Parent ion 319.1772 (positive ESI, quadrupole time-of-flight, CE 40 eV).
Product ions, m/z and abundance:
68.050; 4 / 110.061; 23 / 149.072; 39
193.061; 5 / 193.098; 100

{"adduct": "[M+H]+", "formula": "C16H22N4O3", "smiles": "Cc1noc(C)c1CNC(=O)c1nn(C)c2c1CC(C)OC2C"}
